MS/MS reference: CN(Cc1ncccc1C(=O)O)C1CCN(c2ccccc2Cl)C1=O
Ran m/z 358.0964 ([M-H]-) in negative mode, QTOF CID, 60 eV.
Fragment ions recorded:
Peak m/z;RelativeIntensity;Annotation
92.0497;999;C6H6N-
126.0096;253;
159.0565;152;C9H7N2O-
Ion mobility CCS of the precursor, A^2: 193.7
